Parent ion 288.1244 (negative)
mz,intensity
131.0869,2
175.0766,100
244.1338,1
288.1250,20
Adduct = [M-H]-
Formula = C16H19NO4
Fragments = 175.0766 C11H11O2-
Smiles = O=C(O)C1COCCN1C(=O)c1ccc2c(c1)CCCC2
Instrument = Bruker timsTOF Pro 2
Collision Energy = 20 eV
Ccs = 174.8
